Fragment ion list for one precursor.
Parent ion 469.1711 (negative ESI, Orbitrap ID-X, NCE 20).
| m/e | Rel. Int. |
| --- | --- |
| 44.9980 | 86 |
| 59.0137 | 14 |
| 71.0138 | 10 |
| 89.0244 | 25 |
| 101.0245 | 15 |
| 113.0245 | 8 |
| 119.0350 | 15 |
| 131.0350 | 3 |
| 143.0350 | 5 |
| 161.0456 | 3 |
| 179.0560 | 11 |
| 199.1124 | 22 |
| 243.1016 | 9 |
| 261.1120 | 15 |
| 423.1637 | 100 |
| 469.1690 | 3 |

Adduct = [M+HCOO]-
Neutral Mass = 424.1733
Formula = C21H28O9
Class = Carbohydrates and carbohydrate conjugates
Smiles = CC1=C2C(=O)C=C(COC3OC(CO)C(O)C(O)C3O)C2C2OC(=O)C(C)C2CC1
Name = Crepidiaside B
Reported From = Cichorium intybus, Cichorium endivia, Lactuca virosa, Cichorium pumilum and 5 more
